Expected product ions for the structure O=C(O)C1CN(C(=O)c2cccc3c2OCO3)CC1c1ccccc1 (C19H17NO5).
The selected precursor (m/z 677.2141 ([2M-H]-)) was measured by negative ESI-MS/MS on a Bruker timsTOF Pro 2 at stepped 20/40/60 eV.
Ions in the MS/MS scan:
strong (>30%): 338.1044 [C19H16NO5-]
medium (5-30%): 117.0705 [C9H9-] 164.0355 [C8H6NO3-]
weak (<5%): 294.1144 [C18H16NO3-]
